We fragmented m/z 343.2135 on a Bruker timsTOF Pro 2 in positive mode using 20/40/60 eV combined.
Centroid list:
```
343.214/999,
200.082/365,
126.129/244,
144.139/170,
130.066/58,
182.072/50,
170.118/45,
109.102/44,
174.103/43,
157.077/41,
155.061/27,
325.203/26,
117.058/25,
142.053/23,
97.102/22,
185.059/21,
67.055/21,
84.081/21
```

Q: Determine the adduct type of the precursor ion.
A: [M+H]+
Q: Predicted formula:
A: C19H26N4O2
Q: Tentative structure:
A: Cn1cc(-c2ccccc2)c(NC(=O)N2CCC(O)CC(C)(C)C2)n1
Q: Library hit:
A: 5-hydroxy-3,3-dimethyl-N-(1-methyl-4-phenyl-1H-pyrazol-3-yl)azepane-1-carboxamide
